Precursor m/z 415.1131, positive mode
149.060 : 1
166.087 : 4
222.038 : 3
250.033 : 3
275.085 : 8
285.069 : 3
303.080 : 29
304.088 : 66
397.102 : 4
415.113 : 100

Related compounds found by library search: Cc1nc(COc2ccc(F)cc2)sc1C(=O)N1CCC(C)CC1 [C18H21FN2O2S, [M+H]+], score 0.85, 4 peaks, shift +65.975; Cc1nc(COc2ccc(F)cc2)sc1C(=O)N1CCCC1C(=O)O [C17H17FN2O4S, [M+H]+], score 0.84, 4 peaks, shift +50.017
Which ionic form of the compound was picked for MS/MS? [M+H]+
What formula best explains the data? C21H19FN2O4S
What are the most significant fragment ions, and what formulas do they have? 397.102 C21H18FN2O3S+, 304.088 C15H16N2O3S+, 303.080 C15H15N2O3S+, 275.085 C14H15N2O2S+, 250.033 C12H9FNO2S+, 166.087 C9H12NO2+
Connectivity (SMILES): O=C(Cc1csc(COc2ccc(F)cc2)n1)NCC1COc2ccccc2O1
Which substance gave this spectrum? N-[(2,3-dihydro-1,4-benzodioxin-2-yl)methyl]-2-{2-[(4-fluorophenoxy)methyl]-1,3-thiazol-4-yl}acetamide
Instrument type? Bruker timsTOF Pro 2
Collision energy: 20 eV
Collision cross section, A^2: 192.5
